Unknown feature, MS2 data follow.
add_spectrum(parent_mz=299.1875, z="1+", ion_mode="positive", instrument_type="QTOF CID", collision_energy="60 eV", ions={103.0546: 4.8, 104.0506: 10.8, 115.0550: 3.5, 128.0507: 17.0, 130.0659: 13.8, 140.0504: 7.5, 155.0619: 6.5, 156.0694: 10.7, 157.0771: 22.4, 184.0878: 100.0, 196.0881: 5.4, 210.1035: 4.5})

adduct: [M+H]+
formula: C17H22N4O
rdbe: 9
groups: alcohol; secondary amine; aniline nitrogen; benzene ring; piperidine; pyrimidine
smiles: OCCNC1CCN(c2cc(-c3ccccc3)ncn2)CC1
